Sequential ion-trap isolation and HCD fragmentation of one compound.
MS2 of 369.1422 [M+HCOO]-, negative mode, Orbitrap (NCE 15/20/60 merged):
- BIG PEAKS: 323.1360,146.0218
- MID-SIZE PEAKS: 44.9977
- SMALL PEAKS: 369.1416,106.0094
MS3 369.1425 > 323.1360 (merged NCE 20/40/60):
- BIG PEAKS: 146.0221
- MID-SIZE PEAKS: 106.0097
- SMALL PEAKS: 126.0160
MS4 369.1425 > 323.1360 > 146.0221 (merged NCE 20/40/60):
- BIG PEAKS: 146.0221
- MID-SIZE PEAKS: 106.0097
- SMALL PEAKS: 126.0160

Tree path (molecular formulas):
C18H20F3N2O3- -(CH2O2)-> C17H18F3N2O- -(C11H15NO)-> C6H3F3N-
Molecular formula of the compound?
C17H19F3N2O
Best-matching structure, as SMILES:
O=C(Nc1ccc(F)c(F)c1F)NC12CC3CC(CC(C3)C1)C2
